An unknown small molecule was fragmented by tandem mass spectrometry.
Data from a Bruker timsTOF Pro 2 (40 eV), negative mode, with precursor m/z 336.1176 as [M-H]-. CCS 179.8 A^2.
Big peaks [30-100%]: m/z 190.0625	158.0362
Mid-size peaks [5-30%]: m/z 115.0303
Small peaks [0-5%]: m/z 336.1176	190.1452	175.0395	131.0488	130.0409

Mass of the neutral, [M-H]- basis: 336.1176 + 1.0073 = 337.1249 Da
Of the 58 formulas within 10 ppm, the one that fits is C16H17F2N3O3 (+3.2 ppm, RDBE 9).
Diagnostic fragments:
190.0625 C9H8N3O2-, loss of C7H8F2O
158.0362 C8H4N3O-, loss of C8H12F2O2
115.0303 C7H3N2-, loss of C9H13F2NO3
Structural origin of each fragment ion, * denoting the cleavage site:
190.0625 *Nc1nc2c(C(=O)OC)cccc2[nH]1
115.0303 *c1nc2c(*)cccc2[nH]1
The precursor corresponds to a C16H17F2N3O3 species with structure COC(=O)c1cccc2[nH]c(NC(=O)C3CCC(F)(F)CC3)nc12.
